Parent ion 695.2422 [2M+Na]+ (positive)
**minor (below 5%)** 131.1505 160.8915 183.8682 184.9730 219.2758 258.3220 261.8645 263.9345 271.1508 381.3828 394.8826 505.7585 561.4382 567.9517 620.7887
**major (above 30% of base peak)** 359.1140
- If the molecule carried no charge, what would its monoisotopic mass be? 336.1256
- Anyone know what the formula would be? C15H20N4O3S
- Which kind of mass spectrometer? Bruker timsTOF Pro 2
- CE: 20 eV
- CCS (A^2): 246.9
